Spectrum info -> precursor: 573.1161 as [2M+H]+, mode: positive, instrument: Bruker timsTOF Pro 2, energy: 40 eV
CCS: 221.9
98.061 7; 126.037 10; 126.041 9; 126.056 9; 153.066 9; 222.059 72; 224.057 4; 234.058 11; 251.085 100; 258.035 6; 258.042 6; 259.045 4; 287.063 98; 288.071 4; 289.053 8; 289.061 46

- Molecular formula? C12H15ClN2O2S
- Main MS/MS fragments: 234.058 C12H12NO2S+, 222.059 C11H12NO2S+, 126.037 C6H8NS+
- Ring/double-bond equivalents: 6
- Which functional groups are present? amide, lactam, thiophene, aryl chloride
- Predicted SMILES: C1(=O)CCC(C(=O)NCCc2ccc(Cl)s2)CN1
